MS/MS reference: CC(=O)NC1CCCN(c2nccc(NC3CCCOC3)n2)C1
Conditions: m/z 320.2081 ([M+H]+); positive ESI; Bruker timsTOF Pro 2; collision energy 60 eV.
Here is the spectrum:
- S (> 30 %): 84.081 123.067 149.083 177.114
- M (5–30 %): 67.054 81.045 94.040 111.067 126.092 135.066 161.085 175.098 189.114 207.125 233.141 261.172
